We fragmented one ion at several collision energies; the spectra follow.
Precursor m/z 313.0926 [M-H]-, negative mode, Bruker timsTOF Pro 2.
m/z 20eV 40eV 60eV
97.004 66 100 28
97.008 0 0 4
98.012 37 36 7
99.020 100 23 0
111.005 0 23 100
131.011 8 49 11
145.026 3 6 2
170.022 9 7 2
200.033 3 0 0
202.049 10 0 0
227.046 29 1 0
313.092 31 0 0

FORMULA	C13H13F3N4O2
SMILES	Cc1noc(CNC(=O)N(C)Cc2cc(F)c(F)c(F)c2)n1
NAME	1-methyl-3-[(3-methyl-1,2,4-oxadiazol-5-yl)methyl]-1-[(3,4,5-trifluorophenyl)methyl]urea
